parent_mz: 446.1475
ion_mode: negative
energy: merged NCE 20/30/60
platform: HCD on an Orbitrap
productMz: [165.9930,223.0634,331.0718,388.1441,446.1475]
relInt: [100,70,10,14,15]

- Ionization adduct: [M-H]-
- Neutral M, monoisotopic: 447.1561
- Which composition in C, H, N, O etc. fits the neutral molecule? C22H26ClN3O5
- Fragment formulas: 388.1441 C20H23ClN3O3-, 223.0634 C11H12ClN2O-
- Which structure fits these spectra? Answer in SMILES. C(=O)(Cn1c2ccc(Cl)cc2c(=O)n1C(C)(C)C)Nc1cc(OC)c(OC)c(OC)c1
